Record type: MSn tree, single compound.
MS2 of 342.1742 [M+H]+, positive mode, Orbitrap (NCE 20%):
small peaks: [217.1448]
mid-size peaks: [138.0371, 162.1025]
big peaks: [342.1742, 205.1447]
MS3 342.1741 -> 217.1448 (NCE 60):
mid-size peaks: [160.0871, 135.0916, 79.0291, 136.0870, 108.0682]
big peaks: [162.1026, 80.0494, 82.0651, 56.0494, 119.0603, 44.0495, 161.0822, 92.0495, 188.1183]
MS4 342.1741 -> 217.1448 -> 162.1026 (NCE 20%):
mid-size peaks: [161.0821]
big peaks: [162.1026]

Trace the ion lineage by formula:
C18H24N5S+ -(C6H7NS)-> C12H17N4+ -(C3H5N)-> C9H12N3+
{"formula": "C18H23N5S", "smiles": "c1cc(N2CCN(Cc3nc4c(s3)CCC4)CC2)nnc1C1CC1"}
